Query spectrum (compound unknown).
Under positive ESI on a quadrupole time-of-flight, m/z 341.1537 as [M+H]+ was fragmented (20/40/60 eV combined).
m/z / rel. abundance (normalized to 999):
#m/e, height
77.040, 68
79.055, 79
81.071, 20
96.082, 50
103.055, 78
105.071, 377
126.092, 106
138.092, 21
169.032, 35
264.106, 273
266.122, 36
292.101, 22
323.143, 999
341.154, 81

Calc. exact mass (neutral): 340.1457. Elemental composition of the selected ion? C16H25N2O4S+. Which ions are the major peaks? 323.143 C16H23N2O3S+, 264.106 C14H18NO2S+, 126.092 C7H12NO+, 105.071 C8H9+, 103.055 C8H7+, 96.082 C6H10N+, 79.055 C6H7+, 77.040 C6H5+. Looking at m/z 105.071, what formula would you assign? C8H9+. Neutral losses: H2O (water) to 323.143. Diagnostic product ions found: 77.040 = phenyl. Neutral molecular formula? C16H24N2O4S. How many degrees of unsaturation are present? 6. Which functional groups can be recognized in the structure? amide; alcohol; sulfonamide; benzene ring; piperidine. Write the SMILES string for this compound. C(C)c1ccccc1S(=O)(=O)N1CCCC(O)(CC(=O)NC)C1. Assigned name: 2-[1-(2-ethylbenzenesulfonyl)-3-hydroxypiperidin-3-yl]-N-methylacetamide.
